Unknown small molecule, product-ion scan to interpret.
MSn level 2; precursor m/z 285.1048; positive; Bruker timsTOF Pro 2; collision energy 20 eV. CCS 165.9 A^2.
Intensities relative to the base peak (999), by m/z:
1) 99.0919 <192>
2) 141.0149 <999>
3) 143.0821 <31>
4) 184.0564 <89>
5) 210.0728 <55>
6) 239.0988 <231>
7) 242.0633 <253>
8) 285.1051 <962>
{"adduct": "[M+H]+", "neutral_mass": "284.0972", "precursor_ion": "C13H15F2N2O3+", "fragments": "242.0633 C11H10F2NO3+, 239.0988 C12H13F2N2O+, 210.0728 C11H10F2NO+, 184.0564 C9H8F2NO+, 143.0821 C6H11N2O2+, 141.0149 C7H3F2O+, 99.0919 C5H11N2+", "neutral_losses": "CH2O2 (formic acid (or H2O + CO)) to 239.0988, C2H5NO2 (glycine) to 210.0728", "formula": "C13H14F2N2O3", "rdbe": "7", "groups": "carboxylic acid, amide, tertiary amine, benzene ring, piperazine, aryl fluoride", "smiles": "O=C(O)CN1CCN(C(=O)c2ccc(F)cc2F)CC1"}
